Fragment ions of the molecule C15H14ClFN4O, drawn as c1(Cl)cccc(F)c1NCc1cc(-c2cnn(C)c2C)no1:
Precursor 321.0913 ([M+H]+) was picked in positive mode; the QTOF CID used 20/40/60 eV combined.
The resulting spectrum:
No.	mass	Intensity
1	95.063	7
2	96.069	15
3	121.077	8
4	122.072	28
5	148.088	24
6	158.017	8
7	177.090	43
8	321.092	100
CCS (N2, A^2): 179.2
